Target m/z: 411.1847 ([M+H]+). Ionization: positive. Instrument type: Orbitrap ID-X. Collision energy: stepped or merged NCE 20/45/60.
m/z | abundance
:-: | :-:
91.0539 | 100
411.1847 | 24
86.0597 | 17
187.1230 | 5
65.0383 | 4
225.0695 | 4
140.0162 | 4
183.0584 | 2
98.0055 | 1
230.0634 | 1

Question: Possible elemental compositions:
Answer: C22H26N4O2S (-0.5 ppm), C13H28FN8O2PS (-0.8 ppm), C15H29F3O9 (+2.6 ppm), C14H30F3N2O6P (-4.7 ppm); 64 CHNOPSFCl formulas within 5 ppm
Question: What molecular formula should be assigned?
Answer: C22H26N4O2S
Question: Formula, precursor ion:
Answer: C22H27N4O2S+
Question: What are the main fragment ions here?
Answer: 187.1230 C12H15N2+; 91.0539 C7H7+; 86.0597 C4H8NO+
Question: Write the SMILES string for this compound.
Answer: Cc1nn(Cc2ccccc2)c(C)c1C1COCCN1C(=O)CCc1cncs1
